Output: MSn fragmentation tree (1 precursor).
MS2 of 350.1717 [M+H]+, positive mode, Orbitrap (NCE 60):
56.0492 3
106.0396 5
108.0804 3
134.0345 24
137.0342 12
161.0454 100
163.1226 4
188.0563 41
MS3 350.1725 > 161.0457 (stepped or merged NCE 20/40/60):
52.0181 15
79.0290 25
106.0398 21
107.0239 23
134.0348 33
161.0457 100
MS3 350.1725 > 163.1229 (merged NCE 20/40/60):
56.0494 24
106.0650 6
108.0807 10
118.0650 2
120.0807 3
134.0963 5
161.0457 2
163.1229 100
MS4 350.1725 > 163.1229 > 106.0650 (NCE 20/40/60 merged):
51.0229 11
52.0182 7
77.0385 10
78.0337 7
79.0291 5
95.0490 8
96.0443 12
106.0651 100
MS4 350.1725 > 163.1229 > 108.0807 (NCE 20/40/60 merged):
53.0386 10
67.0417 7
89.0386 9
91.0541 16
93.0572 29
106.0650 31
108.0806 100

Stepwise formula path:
C18H20N7O+ -(C8H5N5O)-> C10H15N2+ -(C3H7N)-> C7H8N+
C18H20N7O+ -(C8H5N5O)-> C10H15N2+ -(C3H5N)-> C7H10N+
FORMULA: C18H19N7O
SMILES: c1ccncc1C1CCN(C(=O)Nc2ccc(-n3nccn3)nc2)CC1
